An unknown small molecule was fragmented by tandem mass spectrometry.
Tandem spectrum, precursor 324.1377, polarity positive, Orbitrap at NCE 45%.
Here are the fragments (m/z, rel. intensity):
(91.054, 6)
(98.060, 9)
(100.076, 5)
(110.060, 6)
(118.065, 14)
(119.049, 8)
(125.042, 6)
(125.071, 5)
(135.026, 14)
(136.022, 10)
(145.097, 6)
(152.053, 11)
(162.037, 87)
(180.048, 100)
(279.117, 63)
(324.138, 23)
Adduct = [M+H]+
Neutral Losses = CH3NO (formamide (or NH3 + CO)) to 279.117
Formula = C15H21N3O3S
Smiles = C1CCCC1c1ncsc1C(=O)N1CCC(O)(C(N)=O)CC1
